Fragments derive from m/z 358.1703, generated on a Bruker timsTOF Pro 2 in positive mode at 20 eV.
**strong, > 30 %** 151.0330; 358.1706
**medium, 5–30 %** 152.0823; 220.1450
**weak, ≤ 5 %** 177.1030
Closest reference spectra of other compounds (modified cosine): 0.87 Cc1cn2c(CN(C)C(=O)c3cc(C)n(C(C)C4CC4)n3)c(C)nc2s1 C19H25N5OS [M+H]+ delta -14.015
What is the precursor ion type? [M+H]+
Chemical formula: C18H23N5OS
MS2 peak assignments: 220.1450 C12H18N3O+, 177.1030 C10H13N2O+, 152.0823 C7H10N3O+, 151.0330 C7H7N2S+
RDBE: 10
Can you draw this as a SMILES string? Cc1nc2sccn2c1CN(C)C(=O)c1cc(C)n(C(C)C2CC2)n1
